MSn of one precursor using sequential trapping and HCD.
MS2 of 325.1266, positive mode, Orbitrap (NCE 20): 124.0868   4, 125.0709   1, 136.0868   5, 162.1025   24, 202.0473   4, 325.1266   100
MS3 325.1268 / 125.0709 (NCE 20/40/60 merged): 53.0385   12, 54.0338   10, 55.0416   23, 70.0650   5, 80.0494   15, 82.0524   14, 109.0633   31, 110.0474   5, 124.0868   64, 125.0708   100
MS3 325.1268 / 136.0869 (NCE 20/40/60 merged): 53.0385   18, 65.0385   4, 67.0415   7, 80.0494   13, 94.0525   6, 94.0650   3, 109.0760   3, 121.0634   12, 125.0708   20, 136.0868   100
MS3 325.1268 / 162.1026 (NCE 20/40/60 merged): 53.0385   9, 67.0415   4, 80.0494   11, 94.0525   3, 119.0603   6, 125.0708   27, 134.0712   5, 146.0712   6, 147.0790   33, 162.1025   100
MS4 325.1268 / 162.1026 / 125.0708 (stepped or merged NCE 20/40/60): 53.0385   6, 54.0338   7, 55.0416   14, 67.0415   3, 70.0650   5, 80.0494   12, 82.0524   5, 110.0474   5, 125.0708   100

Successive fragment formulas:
C15H16F3N4O+, minus C8H6F3NO gives C7H10N3+
C15H16F3N4O+, minus C6H4F3NO gives C9H12N3+
Adduct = [M+H]+
Formula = C15H15F3N4O
Name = 5-ethyl-2-(3-{[2-(trifluoromethyl)pyridin-4-yl]oxy}azetidin-1-yl)pyrimidine
Smiles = CCc1cnc(N2CC(Oc3ccnc(C(F)(F)F)c3)C2)nc1
